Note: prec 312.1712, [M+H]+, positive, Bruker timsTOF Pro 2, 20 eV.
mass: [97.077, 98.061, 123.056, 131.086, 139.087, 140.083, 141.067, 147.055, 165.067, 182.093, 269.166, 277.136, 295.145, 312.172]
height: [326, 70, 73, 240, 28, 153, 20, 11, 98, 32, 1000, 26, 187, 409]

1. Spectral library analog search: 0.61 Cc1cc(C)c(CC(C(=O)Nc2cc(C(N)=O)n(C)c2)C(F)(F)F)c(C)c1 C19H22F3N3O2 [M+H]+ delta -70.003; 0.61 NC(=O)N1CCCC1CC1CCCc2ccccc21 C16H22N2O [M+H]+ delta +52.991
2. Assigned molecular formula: C18H21N3O2
3. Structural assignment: Cn1cc(NC(=O)CC2CCCc3ccccc32)cc1C(N)=O
